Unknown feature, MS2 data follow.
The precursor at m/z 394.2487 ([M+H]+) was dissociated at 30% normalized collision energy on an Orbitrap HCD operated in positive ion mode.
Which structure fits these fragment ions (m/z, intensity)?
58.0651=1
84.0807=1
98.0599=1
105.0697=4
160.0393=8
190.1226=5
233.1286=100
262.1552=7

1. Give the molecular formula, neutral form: C24H31N3O2
2. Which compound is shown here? N-{[4-(diethylcarbamoyl)phenyl]methyl}-3,3-dimethyl-2-phenylazetidine-1-carboxamide
3. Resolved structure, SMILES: c1ccccc1C1N(C(=O)NCc2ccc(C(=O)N(CC)CC)cc2)CC1(C)C
